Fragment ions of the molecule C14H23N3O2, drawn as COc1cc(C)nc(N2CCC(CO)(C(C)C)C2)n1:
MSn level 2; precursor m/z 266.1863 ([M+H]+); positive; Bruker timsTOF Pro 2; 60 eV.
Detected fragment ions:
INTENSE (above 30% of base peak) at m/z 123.056 / 152.082.
MODERATE (5-30%) at m/z 82.065 / 83.024 / 84.045 / 93.045 / 95.061 / 96.045 / 107.061 / 109.040 / 150.067 / 164.083 / 178.098 / 190.098 / 204.114 / 206.129.
Collision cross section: 163.3
